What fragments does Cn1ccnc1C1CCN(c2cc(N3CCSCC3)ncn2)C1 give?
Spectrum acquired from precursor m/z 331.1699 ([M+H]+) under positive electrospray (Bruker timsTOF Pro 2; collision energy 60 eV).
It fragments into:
81.045 = 6%, 83.060 = 15%, 93.045 = 5%, 95.060 = 16%, 107.061 = 12%, 109.076 = 25%, 119.061 = 27%, 120.069 = 71%, 123.092 = 61%, 133.076 = 8%, 135.067 = 17%, 135.092 = 100%, 149.083 = 10%, 153.024 = 21%, 153.049 = 7%, 175.099 = 8%, 181.055 = 24%, 189.114 = 6%, 209.086 = 37%, 249.118 = 4%
Ion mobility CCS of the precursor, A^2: 180.8
